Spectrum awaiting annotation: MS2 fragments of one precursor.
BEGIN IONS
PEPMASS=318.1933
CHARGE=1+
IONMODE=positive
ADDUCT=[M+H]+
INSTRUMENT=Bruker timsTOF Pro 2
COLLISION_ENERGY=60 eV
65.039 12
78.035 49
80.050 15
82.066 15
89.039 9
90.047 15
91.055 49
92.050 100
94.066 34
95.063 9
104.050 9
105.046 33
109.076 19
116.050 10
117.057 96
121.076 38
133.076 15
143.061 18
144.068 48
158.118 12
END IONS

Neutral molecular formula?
C16H23N5O2
Top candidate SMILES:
COCC1CC(OC)CN1Cc1cn(Cc2cccnc2)nn1
